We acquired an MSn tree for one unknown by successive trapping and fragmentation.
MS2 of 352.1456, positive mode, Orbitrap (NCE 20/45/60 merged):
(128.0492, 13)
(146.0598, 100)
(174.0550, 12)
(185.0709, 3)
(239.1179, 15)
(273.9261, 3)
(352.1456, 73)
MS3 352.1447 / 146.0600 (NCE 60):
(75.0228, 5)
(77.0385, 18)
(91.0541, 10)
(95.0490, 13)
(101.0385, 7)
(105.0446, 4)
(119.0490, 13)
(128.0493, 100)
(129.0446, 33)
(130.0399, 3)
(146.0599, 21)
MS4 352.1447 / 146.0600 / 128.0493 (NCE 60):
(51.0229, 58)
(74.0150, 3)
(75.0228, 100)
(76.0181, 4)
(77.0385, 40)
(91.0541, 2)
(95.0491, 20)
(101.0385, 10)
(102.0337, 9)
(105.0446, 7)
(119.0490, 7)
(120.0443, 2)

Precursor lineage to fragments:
C20H19FN3O2+, minus C11H11FN2O gives C9H8NO+, minus H2O gives C9H6N+
- Which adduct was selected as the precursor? [M+H]+
- Neutral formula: C20H18FN3O2
- Can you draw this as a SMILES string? O=C(c1ccc2ccccc2n1)N1CCC(COc2ccc(F)cn2)C1
